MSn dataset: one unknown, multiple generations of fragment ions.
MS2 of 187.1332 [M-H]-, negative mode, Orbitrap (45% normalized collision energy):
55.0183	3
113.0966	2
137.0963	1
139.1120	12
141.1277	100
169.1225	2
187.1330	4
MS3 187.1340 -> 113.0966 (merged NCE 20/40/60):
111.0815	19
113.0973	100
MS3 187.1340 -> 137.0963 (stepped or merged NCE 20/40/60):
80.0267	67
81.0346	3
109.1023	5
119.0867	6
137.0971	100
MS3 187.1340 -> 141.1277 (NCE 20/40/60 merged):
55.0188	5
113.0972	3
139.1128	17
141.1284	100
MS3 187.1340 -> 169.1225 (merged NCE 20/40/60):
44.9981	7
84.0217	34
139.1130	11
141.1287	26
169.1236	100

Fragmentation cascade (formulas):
C10H19O3- -(C3H6O2)-> C7H13O-
C10H19O3- -(CH6O2)-> C9H13O-
C10H19O3- -(CH2O2)-> C9H17O-
C10H19O3- -(H2O)-> C10H17O2-
Q: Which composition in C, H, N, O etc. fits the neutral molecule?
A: C10H20O3
Q: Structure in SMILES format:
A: C(CCCCCCC)C(O)C(=O)O
Q: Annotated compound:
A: hydroxydecanoic acid
